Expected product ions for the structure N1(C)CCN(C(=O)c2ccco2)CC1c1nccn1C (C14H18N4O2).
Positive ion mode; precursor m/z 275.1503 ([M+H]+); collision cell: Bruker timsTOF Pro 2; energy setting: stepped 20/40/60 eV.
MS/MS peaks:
W, up to 5%:
163.088 164.094
M, 5 to 30%:
97.077 275.150
S, over 30%:
83.061 95.013 98.084 193.097
Collision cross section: 157.5
